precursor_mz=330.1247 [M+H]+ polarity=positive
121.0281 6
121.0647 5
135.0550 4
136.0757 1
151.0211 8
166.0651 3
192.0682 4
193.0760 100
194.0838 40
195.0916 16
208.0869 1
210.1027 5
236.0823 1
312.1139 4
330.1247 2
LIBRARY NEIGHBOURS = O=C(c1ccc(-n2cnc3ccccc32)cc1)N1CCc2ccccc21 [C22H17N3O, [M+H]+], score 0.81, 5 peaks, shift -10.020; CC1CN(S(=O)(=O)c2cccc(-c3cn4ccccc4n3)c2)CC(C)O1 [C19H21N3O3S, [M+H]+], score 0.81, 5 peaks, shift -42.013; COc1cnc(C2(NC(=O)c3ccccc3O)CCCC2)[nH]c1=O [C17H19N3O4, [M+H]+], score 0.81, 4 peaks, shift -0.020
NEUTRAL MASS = 329.1164
FORMULA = C20H15N3O2
FRAGMENTS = 312.1139 C20H14N3O+; 210.1027 C13H12N3+; 195.0916 C13H11N2+; 194.0838 C13H10N2+; 193.0760 C13H9N2+; 192.0682 C13H8N2+; 135.0550 C7H7N2O+; 121.0281 C7H5O2+
NAME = N'-(acridin-9-yl)-4-hydroxybenzohydrazide
SMILES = O=C(NNc1c2ccccc2nc2ccccc12)c1ccc(O)cc1
INSTRUMENT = Orbitrap ID-X
COLLISION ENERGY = NCE 45%
